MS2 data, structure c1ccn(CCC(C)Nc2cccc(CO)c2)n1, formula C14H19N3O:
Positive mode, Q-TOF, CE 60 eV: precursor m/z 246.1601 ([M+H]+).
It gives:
(69.0449 473)
(77.0386 233)
(79.0543 47)
(81.0447 1000)
(89.0389 401)
(91.0546 171)
(93.0578 52)
(94.0658 49)
(103.0542 70)
(105.0714 52)
(106.0648 107)
(115.0555 39)
(117.0582 124)
(118.0648 90)
(120.0817 53)
(123.0921 125)
(128.0632 62)
(130.0658 282)
(132.0811 55)
(144.0819 147)
CCS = 156.1
